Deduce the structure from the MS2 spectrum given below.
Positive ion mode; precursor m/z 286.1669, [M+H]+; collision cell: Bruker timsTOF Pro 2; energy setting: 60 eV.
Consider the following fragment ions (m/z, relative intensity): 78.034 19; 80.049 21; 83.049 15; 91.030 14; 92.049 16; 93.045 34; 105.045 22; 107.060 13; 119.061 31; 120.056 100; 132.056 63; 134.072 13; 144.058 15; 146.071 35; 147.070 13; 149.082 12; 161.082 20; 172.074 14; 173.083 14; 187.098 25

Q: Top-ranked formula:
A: C15H19N5O
Q: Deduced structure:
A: Cc1cc2c(N3CC(NC(=O)C4CC4C)C3)nccn2n1
Q: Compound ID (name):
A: 2-methyl-N-(1-{2-methylpyrazolo[1,5-a]pyrazin-4-yl}azetidin-3-yl)cyclopropane-1-carboxamide
